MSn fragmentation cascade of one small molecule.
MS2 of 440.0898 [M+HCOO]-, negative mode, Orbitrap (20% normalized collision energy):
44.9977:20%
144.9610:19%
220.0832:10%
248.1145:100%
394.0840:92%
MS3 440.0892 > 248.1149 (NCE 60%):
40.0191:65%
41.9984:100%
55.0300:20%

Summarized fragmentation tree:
C18H20Cl2N5O4- -(C7H6Cl2O2)-> C11H14N5O2-
- Elemental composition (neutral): C17H19Cl2N5O2
- Enter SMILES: Cc1nnc(CNC(=O)C2CCCN2C(=O)c2cc(Cl)ccc2Cl)n1C
